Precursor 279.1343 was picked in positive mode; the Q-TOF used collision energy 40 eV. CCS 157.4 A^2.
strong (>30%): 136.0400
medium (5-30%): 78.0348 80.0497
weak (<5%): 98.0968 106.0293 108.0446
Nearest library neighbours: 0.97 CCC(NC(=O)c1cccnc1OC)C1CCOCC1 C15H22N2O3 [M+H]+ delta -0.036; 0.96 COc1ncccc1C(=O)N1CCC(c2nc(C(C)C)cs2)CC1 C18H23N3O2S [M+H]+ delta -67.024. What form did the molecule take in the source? [M+H]+. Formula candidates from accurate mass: C14H18N2O4 (+1.3 ppm), C17H17F3 (-4.4 ppm), C13H23ClO4 (-5.3 ppm); 18 CHNOPSFCl formulas within 10 ppm. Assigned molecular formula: C14H18N2O4. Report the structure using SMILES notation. COc1ncccc1C(=O)NC1(C(=O)O)CCCCC1. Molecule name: 1-(2-methoxypyridine-3-amido)cyclohexane-1-carboxylic acid.
